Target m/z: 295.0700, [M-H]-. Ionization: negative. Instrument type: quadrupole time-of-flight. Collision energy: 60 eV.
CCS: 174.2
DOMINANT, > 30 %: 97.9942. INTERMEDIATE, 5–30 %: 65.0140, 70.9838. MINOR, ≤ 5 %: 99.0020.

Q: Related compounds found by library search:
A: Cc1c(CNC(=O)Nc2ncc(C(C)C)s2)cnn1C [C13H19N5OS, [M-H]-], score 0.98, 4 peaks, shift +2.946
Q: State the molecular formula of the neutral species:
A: C12H16N4OS2
Q: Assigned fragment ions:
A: 97.9942 C3H2N2S-
Q: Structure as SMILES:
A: CC(C)(C)c1cnc(NC(=O)NCc2nccs2)s1
